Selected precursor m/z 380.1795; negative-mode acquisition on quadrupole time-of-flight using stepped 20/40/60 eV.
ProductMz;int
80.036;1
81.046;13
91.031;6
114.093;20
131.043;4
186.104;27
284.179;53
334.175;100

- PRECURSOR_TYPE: [M+HCOO]-
- Mass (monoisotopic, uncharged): 335.1809
- What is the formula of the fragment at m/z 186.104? C11H12N3-
- Molecular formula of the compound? C18H23F2N3O
- Structure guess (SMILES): CC(C)(C)CC(=O)NC(Cc1nccn1C(F)F)c1ccccc1
